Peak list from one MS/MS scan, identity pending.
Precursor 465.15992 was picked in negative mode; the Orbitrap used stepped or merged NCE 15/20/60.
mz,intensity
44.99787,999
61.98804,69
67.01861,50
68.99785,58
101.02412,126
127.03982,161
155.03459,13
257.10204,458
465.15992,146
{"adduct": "[M+HCOO]-", "formula": "C18H28O11", "groups": "ester, alcohol, methoxy, glycoside", "smiles": "COC(=O)C1=COC(OC2OC(CO)C(O)C(O)C2O)C2C(C)OC(OC)CC12"}
